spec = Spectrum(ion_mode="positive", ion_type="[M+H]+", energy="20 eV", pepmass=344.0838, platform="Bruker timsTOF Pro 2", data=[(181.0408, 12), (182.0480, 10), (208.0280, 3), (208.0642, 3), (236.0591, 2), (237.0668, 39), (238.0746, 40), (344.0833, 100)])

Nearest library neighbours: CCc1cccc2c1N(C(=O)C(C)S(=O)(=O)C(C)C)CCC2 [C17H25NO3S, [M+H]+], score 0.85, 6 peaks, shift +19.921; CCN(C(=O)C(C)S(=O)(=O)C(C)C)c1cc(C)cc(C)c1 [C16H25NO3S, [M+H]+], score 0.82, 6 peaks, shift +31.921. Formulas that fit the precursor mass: C14H18ClN3O3S (+2.3 ppm), C17H14ClF4N (+4.2 ppm), C8H18Cl2F3N5O2 (-7.1 ppm); 96 CHNOPSFCl formulas within 10 ppm. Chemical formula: C14H18ClN3O3S. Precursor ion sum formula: C14H19ClN3O3S+. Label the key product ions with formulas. 238.0746 C11H13ClN3O+; 182.0480 C8H9ClN3+. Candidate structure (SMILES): c12ccc(Cl)cc1nc(NC(=O)C(C)S(=O)(=O)C(C)C)n2C.
